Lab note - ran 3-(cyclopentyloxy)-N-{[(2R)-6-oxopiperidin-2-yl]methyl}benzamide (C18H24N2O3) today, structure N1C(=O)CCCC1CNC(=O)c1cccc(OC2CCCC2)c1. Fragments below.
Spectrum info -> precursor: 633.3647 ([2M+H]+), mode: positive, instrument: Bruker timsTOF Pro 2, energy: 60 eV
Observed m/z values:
MZ <- c(112.0758, 121.0289, 137.0154, 189.0918, 231.1133, 249.1243, 299.1757, 317.1850)
y <- c(5, 36, 5, 100, 21, 3, 60, 3)
ion <- c("C6H10NO+", "C7H5O2+", NA, "C12H13O2+", "C13H15N2O2+", "C13H17N2O3+", "C18H23N2O2+", "C18H25N2O3+")
